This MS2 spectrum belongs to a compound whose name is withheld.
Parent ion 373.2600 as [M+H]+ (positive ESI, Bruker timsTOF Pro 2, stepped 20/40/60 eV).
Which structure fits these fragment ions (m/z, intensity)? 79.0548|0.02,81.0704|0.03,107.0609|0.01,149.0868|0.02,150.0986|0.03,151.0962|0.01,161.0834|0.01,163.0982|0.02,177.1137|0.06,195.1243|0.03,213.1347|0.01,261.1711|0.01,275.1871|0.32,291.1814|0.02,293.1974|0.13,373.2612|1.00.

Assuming [M+H]+, what neutral mass results? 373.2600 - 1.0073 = 372.2527 Da.
24 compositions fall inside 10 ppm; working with C21H32N4O2 (+0.5 ppm; RDBE 8).
Identify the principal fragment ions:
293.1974 C15H25N4O2+, loss of C6H8
275.1871 C15H23N4O+, loss of C6H10O
177.1137 C9H13N4+, loss of C12H20O2
81.0704 C6H9+, loss of C15H24N4O2
Note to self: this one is Cc1c(N2CCOC3(CCCC3)C2)ncnc1N1CCOC2(CCCC2)C1, C21H32N4O2.
